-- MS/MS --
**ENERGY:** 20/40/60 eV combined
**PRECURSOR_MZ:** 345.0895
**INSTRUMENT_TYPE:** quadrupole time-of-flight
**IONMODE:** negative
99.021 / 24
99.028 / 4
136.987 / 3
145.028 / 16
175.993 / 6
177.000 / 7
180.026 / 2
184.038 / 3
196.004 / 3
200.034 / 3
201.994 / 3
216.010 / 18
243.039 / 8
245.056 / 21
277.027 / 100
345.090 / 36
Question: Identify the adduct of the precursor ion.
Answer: [M-H]-
Question: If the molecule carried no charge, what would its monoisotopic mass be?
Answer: 346.0963
Question: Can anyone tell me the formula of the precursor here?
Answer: C15H16F3N2O2S-
Question: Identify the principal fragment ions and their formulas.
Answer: 277.027 C10H8F3N2O2S-; 243.039 C10H6F3N2O2-; 216.010 C9H5F3NS-; 145.028 C7H4F3-; 99.021 C3H3N2O2-
Question: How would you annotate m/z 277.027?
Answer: C10H8F3N2O2S-
Question: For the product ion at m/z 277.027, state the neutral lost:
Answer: C5H8
Question: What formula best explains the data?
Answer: C15H17F3N2O2S
Question: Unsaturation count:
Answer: 7
Question: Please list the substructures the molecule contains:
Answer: amide; thioether; benzene ring; trifluoromethyl
Question: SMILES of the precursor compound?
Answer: NC(=O)CNC(=O)c1cc(C(F)(F)F)ccc1SC1CCCC1
